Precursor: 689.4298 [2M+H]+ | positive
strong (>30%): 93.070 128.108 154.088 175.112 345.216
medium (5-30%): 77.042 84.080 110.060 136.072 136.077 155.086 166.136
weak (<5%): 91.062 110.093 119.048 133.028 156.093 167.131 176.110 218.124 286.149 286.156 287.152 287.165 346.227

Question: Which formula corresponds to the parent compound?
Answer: C20H28N2O3
Question: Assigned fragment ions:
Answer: 154.088 C8H12NO2+; 136.077 C8H10NO+; 128.108 C7H14NO+; 93.070 C7H9+; 84.080 C5H10N+
Question: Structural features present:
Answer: alcohol; methoxy; urea; benzene ring; piperidine; pyrrolidine
Question: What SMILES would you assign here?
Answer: COc1ccc2c(c1)CCCC2CNC(=O)N1C2CCC1CC(O)C2
Question: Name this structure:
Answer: 3-hydroxy-N-[(6-methoxy-1,2,3,4-tetrahydronaphthalen-1-yl)methyl]-8-azabicyclo[3.2.1]octane-8-carboxamide
Question: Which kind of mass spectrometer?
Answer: Bruker timsTOF Pro 2
Question: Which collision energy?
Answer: 60 eV
Question: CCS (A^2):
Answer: 266.8
